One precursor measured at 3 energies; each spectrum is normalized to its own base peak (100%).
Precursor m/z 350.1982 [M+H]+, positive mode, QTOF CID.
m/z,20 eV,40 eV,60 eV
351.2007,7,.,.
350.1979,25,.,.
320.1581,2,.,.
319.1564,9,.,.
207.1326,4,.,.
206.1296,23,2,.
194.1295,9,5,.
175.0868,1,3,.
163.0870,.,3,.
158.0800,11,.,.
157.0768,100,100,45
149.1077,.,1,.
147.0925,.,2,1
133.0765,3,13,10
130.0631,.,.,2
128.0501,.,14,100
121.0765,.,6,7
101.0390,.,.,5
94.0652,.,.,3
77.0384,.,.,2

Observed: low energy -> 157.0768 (C10H9N2+) base peak; high energy -> 128.0501 (C9H6N+) base peak.
formula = C20H23N5O
smiles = CN1C(=O)CCC(CNc2ccc3ccccc3n2)C1c1cnn(C)c1
